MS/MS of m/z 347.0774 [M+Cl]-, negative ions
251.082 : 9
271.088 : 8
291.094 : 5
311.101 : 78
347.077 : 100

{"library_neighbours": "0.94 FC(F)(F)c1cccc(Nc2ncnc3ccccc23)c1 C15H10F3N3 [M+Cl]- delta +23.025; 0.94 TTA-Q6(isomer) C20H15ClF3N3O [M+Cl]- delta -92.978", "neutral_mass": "312.1086", "formula": "C15H15F3N2O2", "precursor_ion": "C15H15ClF3N2O2-", "fragments": "311.101 C15H14F3N2O2-; 291.094 C15H13F2N2O2-; 271.088 C15H12FN2O2-", "smiles": "N#CCCCNC(=O)C1Cc2ccccc2OC1C(F)(F)F", "instrument": "Orbitrap ID-X", "collision_energy": "15% (normalized)"}
